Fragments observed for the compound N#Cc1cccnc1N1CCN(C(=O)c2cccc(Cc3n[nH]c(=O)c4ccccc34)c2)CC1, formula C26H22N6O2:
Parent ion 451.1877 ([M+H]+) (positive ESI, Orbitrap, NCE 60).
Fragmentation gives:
high (>30%):
235.087 [C15H11N2O+],263.081 [C16H11N2O2+]
mid (5-30%):
234.079,190.065,207.092 [C14H11N2+],206.084 [C14H10N2+],208.076,217.076 [C15H9N2+]
